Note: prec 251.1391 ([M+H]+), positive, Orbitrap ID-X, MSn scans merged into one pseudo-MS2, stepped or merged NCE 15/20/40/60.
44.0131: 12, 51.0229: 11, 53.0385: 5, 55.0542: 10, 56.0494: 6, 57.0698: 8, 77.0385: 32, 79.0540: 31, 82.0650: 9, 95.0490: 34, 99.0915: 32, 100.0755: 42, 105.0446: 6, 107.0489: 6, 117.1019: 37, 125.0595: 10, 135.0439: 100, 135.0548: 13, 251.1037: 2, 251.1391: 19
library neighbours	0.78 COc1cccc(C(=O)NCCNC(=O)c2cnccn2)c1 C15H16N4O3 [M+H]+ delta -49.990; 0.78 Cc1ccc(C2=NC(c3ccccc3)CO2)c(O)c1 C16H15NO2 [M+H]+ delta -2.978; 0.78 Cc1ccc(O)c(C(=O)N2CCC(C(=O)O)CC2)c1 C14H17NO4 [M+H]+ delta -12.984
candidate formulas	C13H18N2O3 (+0.3 ppm), C11H20F2N2S (+1.2 ppm), C8H19ClN6O (+3.7 ppm), C10H19FN2O4 (-4.2 ppm), C7H19N6O2P (+4.4 ppm)
formula	C13H18N2O3
fragments	135.0439 C8H7O2+; 117.1019 C5H13N2O+; 100.0755 C5H10NO+; 99.0915 C5H11N2+; 95.0490 C6H7O+; 79.0540 C6H7+; 77.0385 C6H5+; 44.0131 CH2NO+
smiles	Cc1cc(C(=O)NCCCCC(N)=O)ccc1O
